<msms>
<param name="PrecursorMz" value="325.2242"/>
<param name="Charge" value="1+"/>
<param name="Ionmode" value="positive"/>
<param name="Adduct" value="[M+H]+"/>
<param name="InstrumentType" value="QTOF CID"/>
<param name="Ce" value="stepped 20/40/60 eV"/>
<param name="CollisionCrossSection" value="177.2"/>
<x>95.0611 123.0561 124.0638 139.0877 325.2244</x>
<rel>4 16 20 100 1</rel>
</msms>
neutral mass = 324.2161
candidate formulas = C9H28N10OS (+0.3 ppm), C16H28N4O3 (+2.4 ppm), C14H33N2O4P (-2.7 ppm), C15H33ClN2O3 (-3.2 ppm), C9H25FN10O2 (+7.2 ppm); 17 CHNOPSFCl formulas within 10 ppm
formula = C16H28N4O3
fragments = 139.0877 C7H11N2O+, 124.0638 C6H8N2O+, 123.0561 C6H7N2O+
smiles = COc1c(CN2CCCC(O)(CC(=O)N(C)C)C2)c(C)nn1C
